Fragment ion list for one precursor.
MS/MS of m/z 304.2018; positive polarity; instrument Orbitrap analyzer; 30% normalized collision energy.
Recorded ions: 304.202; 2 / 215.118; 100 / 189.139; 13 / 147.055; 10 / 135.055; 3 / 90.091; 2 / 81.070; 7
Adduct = [M+H]+
Formula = C17H25N3O2
Smiles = CC(O)CCNC(=O)Nc1ccccc1N1CC2CCC1C2
